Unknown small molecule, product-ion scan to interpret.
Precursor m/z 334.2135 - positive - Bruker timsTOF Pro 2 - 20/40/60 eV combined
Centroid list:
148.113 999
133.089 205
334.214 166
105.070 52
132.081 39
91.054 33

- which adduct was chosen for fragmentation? [M+H]+
- Best-fit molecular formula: C18H27N3O3
- Can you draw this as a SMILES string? COC(=O)N1CCCN(C(=O)C(Cc2ccccc2)N(C)C)CC1
